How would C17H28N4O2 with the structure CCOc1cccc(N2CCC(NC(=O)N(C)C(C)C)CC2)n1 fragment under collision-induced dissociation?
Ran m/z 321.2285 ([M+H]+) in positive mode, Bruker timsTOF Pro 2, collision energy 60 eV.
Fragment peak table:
220.1085 6 C11H14N3O2+; 177.1027 15 C10H13N2O+; 175.0879 7 C10H11N2O+; 151.0876 3 C8H11N2O+; 149.0715 26 C8H9N2O+; 135.0561 10 C7H7N2O+; 131.0610 8 C8H7N2+; 125.0715 3 C6H9N2O+
123.0559 100 C6H7N2O+; 121.0402 3 C6H5N2O+; 105.0452 13 C6H5N2+; 94.0295 35 C5H4NO+; 84.0816 23 C5H10N+; 82.0658 4 C5H8N+; 80.0506 3 C5H6N+; 78.0343 4 C5H4N+
